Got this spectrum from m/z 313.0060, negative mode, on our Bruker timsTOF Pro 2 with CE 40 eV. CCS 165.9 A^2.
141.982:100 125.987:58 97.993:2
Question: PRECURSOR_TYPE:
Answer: [M-H]-
Question: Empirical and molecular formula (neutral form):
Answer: C12H11ClN2O4S
Question: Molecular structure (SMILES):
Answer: Cn1cccc(NS(=O)(=O)c2cc(Cl)ccc2O)c1=O
Question: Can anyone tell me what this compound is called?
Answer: 5-chloro-2-hydroxy-N-(1-methyl-2-oxo-1,2-dihydropyridin-3-yl)benzene-1-sulfonamide
